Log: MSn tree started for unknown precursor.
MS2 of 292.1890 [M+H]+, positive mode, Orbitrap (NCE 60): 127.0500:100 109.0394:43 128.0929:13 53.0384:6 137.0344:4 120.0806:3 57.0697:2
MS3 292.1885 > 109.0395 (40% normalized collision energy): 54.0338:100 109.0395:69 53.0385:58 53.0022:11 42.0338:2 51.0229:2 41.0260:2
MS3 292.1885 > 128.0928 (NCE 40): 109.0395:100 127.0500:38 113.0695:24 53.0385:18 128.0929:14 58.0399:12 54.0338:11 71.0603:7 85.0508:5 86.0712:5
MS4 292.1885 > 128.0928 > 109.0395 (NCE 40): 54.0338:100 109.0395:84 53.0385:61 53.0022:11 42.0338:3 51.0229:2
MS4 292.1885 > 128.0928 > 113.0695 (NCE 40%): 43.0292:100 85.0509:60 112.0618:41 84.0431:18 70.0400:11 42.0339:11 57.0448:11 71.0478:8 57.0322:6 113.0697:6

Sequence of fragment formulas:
C13H22N7O+ -(C8H17N5)-> C5H5N2O+
C13H22N7O+ -(C9H12N2O)-> C4H10N5+ -(CH3)-> C3H7N5+
formula	C13H21N7O
smiles	Cc1cc(C(=O)Nc2nc(N(C)C)n[nH]2)nn1C(C)(C)C
name	1-tert-butyl-N-[3-(dimethylamino)-1H-1,2,4-triazol-5-yl]-5-methyl-1H-pyrazole-3-carboxamide
